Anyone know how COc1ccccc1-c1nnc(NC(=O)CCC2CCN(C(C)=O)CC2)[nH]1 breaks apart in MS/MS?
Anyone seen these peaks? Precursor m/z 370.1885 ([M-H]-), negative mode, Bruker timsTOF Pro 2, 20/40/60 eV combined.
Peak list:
370.1891,"100" C19H24N5O3-
189.0783,"55" C9H9N4O-
174.0548,"49"
118.0294,"6"
Ion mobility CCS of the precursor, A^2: 190.0
